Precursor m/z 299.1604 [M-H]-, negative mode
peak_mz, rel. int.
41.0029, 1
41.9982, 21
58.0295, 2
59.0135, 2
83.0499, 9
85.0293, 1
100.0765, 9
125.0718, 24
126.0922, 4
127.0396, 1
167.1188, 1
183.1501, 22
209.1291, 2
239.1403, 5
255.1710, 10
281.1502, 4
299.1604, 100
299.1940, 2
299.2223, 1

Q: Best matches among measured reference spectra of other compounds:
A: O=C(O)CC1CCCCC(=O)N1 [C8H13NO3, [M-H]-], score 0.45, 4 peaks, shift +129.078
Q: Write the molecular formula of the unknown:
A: C14H24N2O5
Q: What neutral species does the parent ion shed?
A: CO2 (carbon dioxide) to 255.1710
Q: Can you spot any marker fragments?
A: 41.9982 = cyanate
Q: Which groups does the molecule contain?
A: carboxylic acid, amide, carbamate, piperidine
Q: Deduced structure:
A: CCOC(=O)N1CCC(NC(=O)CC(C)CC(=O)O)CC1
Q: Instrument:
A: Orbitrap ID-X
Q: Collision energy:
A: NCE 20/45/60 merged
